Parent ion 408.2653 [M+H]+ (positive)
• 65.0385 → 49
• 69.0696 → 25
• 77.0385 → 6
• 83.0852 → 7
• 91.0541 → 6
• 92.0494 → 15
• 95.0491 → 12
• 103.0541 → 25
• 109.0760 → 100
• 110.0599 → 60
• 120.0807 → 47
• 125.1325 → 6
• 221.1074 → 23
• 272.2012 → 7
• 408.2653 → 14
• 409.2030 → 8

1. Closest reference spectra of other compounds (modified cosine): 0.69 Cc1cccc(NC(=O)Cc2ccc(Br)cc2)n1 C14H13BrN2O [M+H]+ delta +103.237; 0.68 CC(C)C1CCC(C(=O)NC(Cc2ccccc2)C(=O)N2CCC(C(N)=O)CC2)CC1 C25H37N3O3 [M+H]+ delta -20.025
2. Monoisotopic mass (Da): 407.2573
3. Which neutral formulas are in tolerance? C18H33N9S (+0.1 ppm), C25H33N3O2 (+1.8 ppm), C23H38NO3P (-2.2 ppm), C15H34FN9OS (-2.7 ppm), C19H35F2N3O4 (-3.8 ppm); 18 CHNOPSFCl formulas within 5 ppm
4. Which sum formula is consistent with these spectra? C25H33N3O2
5. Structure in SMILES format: CC(C)C1CCC(C(=O)NC(Cc2ccccc2)C(=O)NCc2ccccn2)CC1
6. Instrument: Orbitrap ID-X, MSn scans merged into one pseudo-MS2
7. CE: merged NCE 20/30/40/60
